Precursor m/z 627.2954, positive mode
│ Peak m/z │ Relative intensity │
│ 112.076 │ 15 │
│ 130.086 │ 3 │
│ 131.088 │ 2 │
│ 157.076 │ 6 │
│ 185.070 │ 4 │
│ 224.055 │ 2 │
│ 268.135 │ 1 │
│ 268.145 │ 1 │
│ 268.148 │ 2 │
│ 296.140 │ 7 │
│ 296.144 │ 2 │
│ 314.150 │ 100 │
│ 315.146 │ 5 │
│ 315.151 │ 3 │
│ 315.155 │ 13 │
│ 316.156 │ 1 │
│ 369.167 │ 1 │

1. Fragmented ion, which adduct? [2M+H]+
2. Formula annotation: C17H19N3O3
3. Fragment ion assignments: 314.150 C17H20N3O3+, 296.140 C17H18N3O2+, 185.070 C11H9N2O+, 157.076 C10H9N2+, 112.076 C6H10NO+
4. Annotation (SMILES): O=C(O)C1CCN(C(=O)Cc2ccc(-n3cccn3)cc2)CC1
5. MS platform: Bruker timsTOF Pro 2
6. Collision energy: 40 eV
7. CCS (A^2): 235.0
